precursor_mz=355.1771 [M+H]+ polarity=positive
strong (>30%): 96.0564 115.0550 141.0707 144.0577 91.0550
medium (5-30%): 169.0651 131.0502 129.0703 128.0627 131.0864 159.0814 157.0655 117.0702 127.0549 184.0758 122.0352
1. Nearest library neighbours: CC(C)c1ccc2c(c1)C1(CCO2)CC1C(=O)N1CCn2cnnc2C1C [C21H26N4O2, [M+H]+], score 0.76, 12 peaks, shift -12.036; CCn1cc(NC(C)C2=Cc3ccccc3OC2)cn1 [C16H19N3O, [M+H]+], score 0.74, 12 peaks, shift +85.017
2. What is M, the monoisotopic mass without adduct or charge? 354.1692
3. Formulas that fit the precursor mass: C19H22N4O3 (+1.8 ppm), C13H24F2N4O5 (-4.7 ppm), C11H27ClN8OS (-5.3 ppm), C16H28F2O4S (+6.2 ppm), C15H28ClFN2O4 (-6.6 ppm); 53 CHNOPSFCl formulas within 10 ppm
4. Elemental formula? C19H22N4O3
5. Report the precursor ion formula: C19H23N4O3+
6. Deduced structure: CN(C)C(=O)Cn1ccc(NC(=O)C2CC23CCOc2ccccc23)n1
7. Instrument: Bruker timsTOF Pro 2
8. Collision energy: 60 eV
9. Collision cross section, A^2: 184.4
